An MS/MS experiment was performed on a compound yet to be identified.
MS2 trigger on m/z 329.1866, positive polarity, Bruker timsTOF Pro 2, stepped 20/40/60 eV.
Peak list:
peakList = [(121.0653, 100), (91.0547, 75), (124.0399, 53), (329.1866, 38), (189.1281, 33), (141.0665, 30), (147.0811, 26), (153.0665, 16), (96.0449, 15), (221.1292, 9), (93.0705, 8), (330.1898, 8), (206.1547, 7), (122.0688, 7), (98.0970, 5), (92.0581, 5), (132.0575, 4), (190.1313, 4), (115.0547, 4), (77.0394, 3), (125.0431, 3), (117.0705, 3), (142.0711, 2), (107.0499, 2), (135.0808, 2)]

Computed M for [M+H]+: 329.1866 - 1.0073 = 328.1793
Candidates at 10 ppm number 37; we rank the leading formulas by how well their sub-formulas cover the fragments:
C16H25FN2O4 -1.6 ppm, 95%
C19H24N2O3 +1.9 ppm, 95%
C16H28N2O3S -8.3 ppm, 95%
C13H25N6O2P +5.1 ppm, 94%
Coverage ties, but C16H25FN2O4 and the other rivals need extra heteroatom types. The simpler C19H24N2O3 is right (+1.9 ppm; RDBE 9).
Explained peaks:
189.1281 C13H17O+, loss of C6H8N2O2
141.0665 C6H9N2O2+, loss of C13H16O
124.0399 C6H6NO2+, loss of C13H19NO
121.0653 C8H9O+, loss of C11H16N2O2
91.0547 C7H7+, loss of C12H18N2O3; benzyl/tropylium
Product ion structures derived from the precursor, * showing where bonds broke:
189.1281 *CC(C)CCC(*)c1ccccc1OC
141.0665 *N(*)C(=O)Cc1cc(C)on1
124.0399 *C(=O)Cc1cc(C)on1
121.0653 *C(*)c1ccccc1OC
It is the C19H24N2O3 compound drawn as COc1ccccc1C1CCC(C)CN1C(=O)Cc1cc(C)on1.
